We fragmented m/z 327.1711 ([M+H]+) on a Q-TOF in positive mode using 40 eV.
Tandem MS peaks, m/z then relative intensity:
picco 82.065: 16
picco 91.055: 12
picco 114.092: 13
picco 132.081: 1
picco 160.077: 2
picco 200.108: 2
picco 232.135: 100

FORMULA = C19H22N2O3
SMILES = COC1CC(COc2cccnc2)N(C(=O)Cc2ccccc2)C1
NAME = 1-[(2S,4R)-4-methoxy-2-[(pyridin-3-yloxy)methyl]pyrrolidin-1-yl]-2-phenylethan-1-one
